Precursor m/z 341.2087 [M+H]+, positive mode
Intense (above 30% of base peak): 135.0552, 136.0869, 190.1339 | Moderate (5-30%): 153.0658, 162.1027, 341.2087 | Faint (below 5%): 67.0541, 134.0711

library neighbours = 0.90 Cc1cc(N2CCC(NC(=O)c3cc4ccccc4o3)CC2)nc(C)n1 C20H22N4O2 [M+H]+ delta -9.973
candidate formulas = C10H26ClFN10 (-0.1 ppm), C20H27F3O (+0.1 ppm), C18H24N6O (+0.8 ppm); 18 CHNOPSFCl formulas within 5 ppm
formula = C18H24N6O
smiles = C(C)c1cc(N2CCC(NC(=O)c3cc4n(n3)CCC4)CC2)ncn1
instrument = Orbitrap ID-X
collision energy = NCE 45%
